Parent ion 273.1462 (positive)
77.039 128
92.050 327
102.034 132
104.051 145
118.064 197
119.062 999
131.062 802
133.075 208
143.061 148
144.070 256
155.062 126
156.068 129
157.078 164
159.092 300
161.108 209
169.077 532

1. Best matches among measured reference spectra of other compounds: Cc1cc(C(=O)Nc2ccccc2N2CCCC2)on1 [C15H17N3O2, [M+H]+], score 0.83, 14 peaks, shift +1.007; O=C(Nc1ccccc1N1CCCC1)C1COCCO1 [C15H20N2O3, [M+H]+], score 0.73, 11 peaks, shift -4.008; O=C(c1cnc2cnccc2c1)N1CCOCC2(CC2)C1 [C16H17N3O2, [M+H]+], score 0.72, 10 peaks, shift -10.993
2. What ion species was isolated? [M+H]+
3. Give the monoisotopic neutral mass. 272.1386
4. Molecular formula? C13H16N6O
5. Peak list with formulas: 169.077 C11H9N2+, 159.092 C10H11N2+, 131.062 C8H7N2+, 119.062 C7H7N2+, 92.050 C6H6N+
6. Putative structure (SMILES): O=C(Cn1cnnn1)Nc1ccccc1N1CCCC1
7. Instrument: Bruker timsTOF Pro 2
8. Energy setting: 60 eV
9. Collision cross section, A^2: 159.7
